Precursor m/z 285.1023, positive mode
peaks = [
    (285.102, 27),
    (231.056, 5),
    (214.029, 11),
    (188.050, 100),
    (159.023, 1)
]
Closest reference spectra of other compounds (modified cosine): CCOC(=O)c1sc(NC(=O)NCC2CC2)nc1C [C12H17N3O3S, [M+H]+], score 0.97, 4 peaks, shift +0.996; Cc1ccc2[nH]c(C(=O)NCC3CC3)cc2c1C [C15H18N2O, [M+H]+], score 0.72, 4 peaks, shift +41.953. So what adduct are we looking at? [M+H]+. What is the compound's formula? C11H16N4O3S. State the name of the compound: 3-cyclobutyl-1-[5-(methylsulfamoyl)pyridin-2-yl]urea. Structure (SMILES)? O=S(=O)(NC)c1ccc(NC(=O)NC2CCC2)nc1. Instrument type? Bruker timsTOF Pro 2. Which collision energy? 20 eV. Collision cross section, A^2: 169.3.
